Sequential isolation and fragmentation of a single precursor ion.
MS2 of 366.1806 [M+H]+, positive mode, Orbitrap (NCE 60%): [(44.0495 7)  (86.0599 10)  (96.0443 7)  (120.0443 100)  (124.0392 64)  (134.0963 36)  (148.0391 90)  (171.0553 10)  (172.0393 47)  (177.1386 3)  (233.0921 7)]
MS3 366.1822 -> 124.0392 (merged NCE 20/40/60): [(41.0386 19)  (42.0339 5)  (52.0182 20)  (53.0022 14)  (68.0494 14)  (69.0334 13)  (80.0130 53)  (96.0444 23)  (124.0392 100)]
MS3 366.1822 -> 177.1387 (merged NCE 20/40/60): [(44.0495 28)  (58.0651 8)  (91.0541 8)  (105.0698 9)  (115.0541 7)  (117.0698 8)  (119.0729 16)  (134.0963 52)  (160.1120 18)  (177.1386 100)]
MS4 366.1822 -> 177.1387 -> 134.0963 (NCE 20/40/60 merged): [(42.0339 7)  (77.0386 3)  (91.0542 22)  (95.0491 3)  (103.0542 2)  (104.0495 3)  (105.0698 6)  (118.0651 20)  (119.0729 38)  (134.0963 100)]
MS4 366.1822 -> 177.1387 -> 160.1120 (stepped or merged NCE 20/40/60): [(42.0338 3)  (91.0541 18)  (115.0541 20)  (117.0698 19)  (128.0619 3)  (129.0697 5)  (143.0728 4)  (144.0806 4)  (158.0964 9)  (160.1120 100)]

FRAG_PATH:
C21H24N3O3+ -(C15H18N2O)-> C6H6NO2+
C21H24N3O3+ -(C10H7NO3)-> C11H17N2+ -(C2H5N)-> C9H12N+
C21H24N3O3+ -(C10H7NO3)-> C11H17N2+ -(H3N)-> C11H14N+
Predicted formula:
C21H23N3O3
Compound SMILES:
CN1CCN(C(=O)CC2Oc3ccccc3NC2=O)C(c2ccccc2)C1
